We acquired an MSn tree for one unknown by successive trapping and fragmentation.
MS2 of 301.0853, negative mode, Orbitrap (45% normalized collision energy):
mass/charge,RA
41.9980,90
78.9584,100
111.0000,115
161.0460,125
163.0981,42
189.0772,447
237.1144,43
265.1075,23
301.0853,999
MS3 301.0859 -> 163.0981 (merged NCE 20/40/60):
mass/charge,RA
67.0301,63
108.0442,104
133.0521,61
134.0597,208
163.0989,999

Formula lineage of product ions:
C15H14ClN4O- -(C7H3ClO)-> C8H11N4-
By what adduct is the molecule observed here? [M-H]-. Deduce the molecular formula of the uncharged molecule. C15H15ClN4O. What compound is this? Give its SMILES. O=C(Nc1cnc(N2CCCC2)nc1)c1cccc(Cl)c1. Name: 3-CHLORO-N-[2-(PYRROLIDIN-1-YL)PYRIMIDIN-5-YL]BENZAMIDE.
